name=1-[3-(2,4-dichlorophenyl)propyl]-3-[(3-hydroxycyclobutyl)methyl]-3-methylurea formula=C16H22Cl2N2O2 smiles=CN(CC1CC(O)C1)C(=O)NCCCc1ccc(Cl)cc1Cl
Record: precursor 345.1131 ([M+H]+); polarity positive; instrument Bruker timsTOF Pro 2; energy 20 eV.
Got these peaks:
SHORT, ≤ 5 %: 67.054 [C5H7+]
MEDIUM, 5–30 %: 98.096 [C6H12N+] / 327.103 [C16H21Cl2N2O+] / 142.086 [C7H12NO2+]
TALL, > 30 %: 116.107 [C6H14NO+] / 345.114 [C16H23Cl2N2O2+]
